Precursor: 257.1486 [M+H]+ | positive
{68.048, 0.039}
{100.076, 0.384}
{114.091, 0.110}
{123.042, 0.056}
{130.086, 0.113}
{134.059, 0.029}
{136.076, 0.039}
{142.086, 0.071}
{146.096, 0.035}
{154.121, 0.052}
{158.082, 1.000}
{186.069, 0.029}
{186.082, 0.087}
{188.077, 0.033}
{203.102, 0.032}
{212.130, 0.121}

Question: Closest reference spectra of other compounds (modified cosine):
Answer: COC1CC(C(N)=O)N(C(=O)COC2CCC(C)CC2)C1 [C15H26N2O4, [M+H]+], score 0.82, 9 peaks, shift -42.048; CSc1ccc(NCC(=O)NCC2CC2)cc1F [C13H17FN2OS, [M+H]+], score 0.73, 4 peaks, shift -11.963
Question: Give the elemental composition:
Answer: C12H20N2O4
Question: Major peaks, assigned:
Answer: 158.082 C7H12NO3+, 130.086 C6H12NO2+, 100.076 C5H10NO+
Question: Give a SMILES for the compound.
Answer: COC1CC(C(N)=O)N(C(=O)COCC2CC2)C1
Question: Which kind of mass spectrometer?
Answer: Bruker timsTOF Pro 2
Question: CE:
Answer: 20 eV
Question: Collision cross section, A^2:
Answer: 156.0
